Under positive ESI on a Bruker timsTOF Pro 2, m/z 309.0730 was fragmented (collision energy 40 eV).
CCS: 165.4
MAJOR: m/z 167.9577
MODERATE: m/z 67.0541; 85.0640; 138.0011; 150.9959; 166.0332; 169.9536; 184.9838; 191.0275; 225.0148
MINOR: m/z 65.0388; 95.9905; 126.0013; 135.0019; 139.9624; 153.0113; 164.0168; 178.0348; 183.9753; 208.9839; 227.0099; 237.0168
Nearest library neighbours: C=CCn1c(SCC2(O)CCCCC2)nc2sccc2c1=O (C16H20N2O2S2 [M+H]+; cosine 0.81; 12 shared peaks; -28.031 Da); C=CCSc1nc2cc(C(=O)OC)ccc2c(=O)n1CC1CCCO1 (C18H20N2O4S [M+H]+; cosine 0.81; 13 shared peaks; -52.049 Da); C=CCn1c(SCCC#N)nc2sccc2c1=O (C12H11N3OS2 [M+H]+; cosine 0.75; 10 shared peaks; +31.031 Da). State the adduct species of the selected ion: [M+H]+. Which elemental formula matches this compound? C14H16N2O2S2. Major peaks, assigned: 225.0148 C9H9N2OS2+, 167.9577 C6H2NOS2+, 67.0541 C5H7+. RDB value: 8. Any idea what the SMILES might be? C=CCn1c(SC2CCOCC2)nc2ccsc2c1=O.
